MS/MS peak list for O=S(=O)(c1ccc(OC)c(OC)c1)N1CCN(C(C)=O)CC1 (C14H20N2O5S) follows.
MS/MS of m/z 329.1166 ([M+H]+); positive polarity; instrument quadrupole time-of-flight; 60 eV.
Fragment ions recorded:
Intense, 30-100%: 77.039; 94.041; 85.076
Moderate, 5-30%: 121.029; 122.037; 107.013; 92.026; 66.047; 79.054; 110.037; 125.060; 137.060
